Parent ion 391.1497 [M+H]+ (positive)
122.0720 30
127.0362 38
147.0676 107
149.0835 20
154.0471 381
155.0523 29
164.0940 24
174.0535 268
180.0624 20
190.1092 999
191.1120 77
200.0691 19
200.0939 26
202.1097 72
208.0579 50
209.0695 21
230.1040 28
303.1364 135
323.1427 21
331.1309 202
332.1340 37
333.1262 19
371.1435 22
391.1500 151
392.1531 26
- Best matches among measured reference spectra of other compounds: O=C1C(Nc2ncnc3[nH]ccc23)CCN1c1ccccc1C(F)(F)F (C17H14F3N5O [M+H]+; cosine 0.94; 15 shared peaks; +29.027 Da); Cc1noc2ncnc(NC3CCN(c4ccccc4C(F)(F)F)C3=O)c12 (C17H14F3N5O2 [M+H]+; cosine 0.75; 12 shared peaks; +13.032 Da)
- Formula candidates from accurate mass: C15H26F4N2OS2 (+0.4 ppm), C15H18F4N6O2 (-0.8 ppm), C18H17F3N6O (+2.1 ppm); 134 CHNOPSFCl formulas within 10 ppm
- Neutral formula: C18H17F3N6O
- Which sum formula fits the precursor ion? C18H18F3N6O+
- Translate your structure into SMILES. Cc1nc(NC2CCN(c3ccccc3C(F)(F)F)C2=O)c2cnn(C)c2n1
- Instrument: Bruker timsTOF Pro 2
- CE: 40 eV
- Collision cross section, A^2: 187.1
